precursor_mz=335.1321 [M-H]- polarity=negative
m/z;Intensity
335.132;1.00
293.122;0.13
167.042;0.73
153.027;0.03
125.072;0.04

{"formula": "C16H18F2N4O2", "fragments": "293.122 C14H15F2N4O-, 167.042 C8H5F2N2-, 153.027 C7H3F2N2-, 125.072 C6H9N2O-", "smiles": "C(=O)(Cn1cnc2cc(F)c(F)cc21)NC1CCN(C(C)=O)CC1", "instrument": "Orbitrap ID-X", "collision_energy": "NCE 20%"}
